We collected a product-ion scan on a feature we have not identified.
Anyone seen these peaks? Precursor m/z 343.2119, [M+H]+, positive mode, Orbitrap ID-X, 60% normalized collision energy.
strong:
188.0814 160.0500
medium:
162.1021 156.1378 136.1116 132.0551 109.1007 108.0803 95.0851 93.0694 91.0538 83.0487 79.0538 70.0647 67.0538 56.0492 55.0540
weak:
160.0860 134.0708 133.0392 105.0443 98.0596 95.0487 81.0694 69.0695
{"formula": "C19H26N4O2", "groups": "urea; benzene ring; pyrrolidine; pyrazole", "smiles": "CCn1ncc2ccc(NC(=O)N3CCCC3C3CCOCC3)cc21"}
